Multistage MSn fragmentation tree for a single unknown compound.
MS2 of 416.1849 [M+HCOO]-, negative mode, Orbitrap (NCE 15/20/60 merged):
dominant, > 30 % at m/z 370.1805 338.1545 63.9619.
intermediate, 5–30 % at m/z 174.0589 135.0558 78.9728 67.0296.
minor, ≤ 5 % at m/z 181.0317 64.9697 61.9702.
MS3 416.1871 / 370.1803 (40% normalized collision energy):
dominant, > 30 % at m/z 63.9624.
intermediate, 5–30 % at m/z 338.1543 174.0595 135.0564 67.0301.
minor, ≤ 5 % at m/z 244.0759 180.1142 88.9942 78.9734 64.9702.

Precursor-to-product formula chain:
C18H30N3O6S-, minus CH2O2 gives C17H28N3O4S-
1. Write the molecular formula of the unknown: C17H29N3O4S
2. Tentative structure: COC1(CS(=O)(=O)NC2CC(Cn3cccn3)CC2O)CCCCC1
